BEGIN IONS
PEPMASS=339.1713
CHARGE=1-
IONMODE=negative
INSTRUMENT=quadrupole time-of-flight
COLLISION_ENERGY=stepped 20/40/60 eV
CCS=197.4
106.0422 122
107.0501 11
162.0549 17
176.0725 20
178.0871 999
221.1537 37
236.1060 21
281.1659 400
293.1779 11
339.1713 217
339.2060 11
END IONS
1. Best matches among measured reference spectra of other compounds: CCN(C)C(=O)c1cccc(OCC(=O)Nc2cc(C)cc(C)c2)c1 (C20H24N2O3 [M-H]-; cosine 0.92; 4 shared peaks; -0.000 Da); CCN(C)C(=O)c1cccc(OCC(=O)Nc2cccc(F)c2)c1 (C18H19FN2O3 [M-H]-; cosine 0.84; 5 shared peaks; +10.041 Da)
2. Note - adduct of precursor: [M-H]-
3. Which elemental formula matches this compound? C20H24N2O3
4. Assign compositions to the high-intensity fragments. 281.1659 C18H21N2O-, 178.0871 C10H12NO2-, 106.0422 C7H6O-
5. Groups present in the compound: amide, benzene ring
6. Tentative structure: Cc1ccc(NC(=O)COc2cc(C(=O)N(C)C)ccc2C)cc1C
